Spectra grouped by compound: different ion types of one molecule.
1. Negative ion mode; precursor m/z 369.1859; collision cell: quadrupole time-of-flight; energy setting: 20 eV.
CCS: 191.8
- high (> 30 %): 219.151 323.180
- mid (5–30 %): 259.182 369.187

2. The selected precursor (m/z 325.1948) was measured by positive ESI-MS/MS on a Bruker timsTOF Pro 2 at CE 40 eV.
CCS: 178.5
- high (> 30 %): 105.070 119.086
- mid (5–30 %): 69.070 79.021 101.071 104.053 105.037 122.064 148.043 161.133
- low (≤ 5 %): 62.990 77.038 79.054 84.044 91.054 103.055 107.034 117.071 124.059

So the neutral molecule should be 324.1877 from 369.1859 as [M+HCOO]-, 324.1875 from 325.1948 as [M+H]+.
{"formula": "C17H28N2O2S", "fragments": "from the [M+H]+ precursor, 148.043 C5H10NO2S+; 122.064 C4H12NOS+; 105.070 C8H9+; 105.037 C4H9OS+; 101.071 C4H9N2O+", "name": "1-[2,2-dimethyl-1-(3-methylphenyl)propyl]-3-(1-methanesulfinylpropan-2-yl)urea", "smiles": "Cc1cccc(C(NC(=O)NC(C)CS(C)=O)C(C)(C)C)c1"}
